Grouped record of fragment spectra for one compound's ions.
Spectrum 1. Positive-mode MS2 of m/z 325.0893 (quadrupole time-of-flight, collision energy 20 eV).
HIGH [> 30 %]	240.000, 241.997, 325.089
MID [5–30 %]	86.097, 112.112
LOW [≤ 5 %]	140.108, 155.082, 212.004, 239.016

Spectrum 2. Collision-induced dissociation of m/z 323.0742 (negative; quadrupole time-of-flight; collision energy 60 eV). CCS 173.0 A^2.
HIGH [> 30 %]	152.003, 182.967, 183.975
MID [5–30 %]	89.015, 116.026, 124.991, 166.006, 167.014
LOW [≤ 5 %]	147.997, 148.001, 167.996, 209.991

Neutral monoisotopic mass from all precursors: 324.0820 from 325.0893 as [M+H]+; 324.0815 from 323.0742 as [M-H]-.
Formula: C14H17ClN4OS
Fragments: from the [M-H]- precursor, 183.975 C6H3ClN3S-, 152.003 C6H3ClN3-, 116.026 C6H2N3-
Name: 2-({6-chloro-1H-imidazo[4,5-b]pyridin-2-yl}sulfanyl)-N-cyclopentylpropanamide
Smiles: CC(Sc1nc2ncc(Cl)cc2[nH]1)C(=O)NC1CCCC1
